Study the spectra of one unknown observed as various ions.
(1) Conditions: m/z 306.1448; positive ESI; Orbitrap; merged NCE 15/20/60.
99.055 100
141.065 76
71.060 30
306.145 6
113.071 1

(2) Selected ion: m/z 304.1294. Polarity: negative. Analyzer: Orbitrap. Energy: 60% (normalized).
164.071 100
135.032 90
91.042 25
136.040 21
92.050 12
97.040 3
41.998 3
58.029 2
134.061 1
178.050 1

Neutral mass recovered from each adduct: 305.1375 from 306.1448 as [M+H]+, 305.1367 from 304.1294 as [M-H]-.
- Best-fit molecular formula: C15H19N3O4
- Main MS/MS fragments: from the [M-H]- precursor, 164.071 C9H10NO2-, 136.040 C7H6NO2-, 135.032 C7H5NO2-, 92.050 C6H6N-, 91.042 C6H5N-
- Structure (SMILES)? CCOC(=O)c1ccccc1NC(=O)CC1NCCNC1=O
